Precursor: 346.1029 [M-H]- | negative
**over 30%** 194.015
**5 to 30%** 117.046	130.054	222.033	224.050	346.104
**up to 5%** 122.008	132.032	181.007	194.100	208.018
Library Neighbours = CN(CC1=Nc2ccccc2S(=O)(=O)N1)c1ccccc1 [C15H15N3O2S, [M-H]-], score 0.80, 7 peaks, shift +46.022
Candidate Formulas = C17H18FN3O2S (-0.6 ppm), C15H12F3N7 (-1.3 ppm), C17H15F2N3O3 (+5.8 ppm), C13H18FN3O7 (-7.8 ppm); 80 CHNOPSFCl formulas within 10 ppm
Formula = C17H18FN3O2S
Precursor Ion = C17H17FN3O2S-
Fragments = 224.050 C9H10N3O2S-, 222.033 C9H8N3O2S-, 194.015 C8H6N2O2S-, 130.054 C8H6N2-, 117.046 C7H5N2-
Rdbe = 10
Smiles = c12ccccc1S(=O)(=O)NC(CN(C)CCc1ccc(F)cc1)=N2
Name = 3-({[2-(4-fluorophenyl)ethyl](methyl)amino}methyl)-2H-1lambda6,2,4-benzothiadiazine-1,1-dione
Instrument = Bruker timsTOF Pro 2
Collision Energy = 40 eV
Ccs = 179.4
